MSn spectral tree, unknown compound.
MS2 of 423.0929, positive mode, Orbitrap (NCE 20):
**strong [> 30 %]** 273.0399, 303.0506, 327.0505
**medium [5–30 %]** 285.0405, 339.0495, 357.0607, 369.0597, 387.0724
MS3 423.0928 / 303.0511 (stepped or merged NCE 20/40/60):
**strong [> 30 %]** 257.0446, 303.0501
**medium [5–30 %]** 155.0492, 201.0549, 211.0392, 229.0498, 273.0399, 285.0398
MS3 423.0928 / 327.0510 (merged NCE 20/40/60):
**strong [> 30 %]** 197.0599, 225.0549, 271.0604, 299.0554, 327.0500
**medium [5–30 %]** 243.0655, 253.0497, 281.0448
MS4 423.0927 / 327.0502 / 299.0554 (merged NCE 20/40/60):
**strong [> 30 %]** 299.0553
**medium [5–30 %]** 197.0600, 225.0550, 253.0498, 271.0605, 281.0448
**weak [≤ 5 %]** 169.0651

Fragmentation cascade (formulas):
C19H19O11+, minus C4H8O4 gives C15H11O7+
C19H19O11+, minus C2H8O4 gives C17H11O7+, minus CO gives C16H11O6+
What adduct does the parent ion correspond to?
[M+H]+
What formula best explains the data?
C19H18O11
To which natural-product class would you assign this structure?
Shikimates and Phenylpropanoids > Xanthones > Plant xanthones
Putative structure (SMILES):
O=c1c2cc(O)c(O)cc2oc2cc(O)c(C3OC(CO)C(O)C(O)C3O)c(O)c12
Identify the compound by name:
Mangiferin
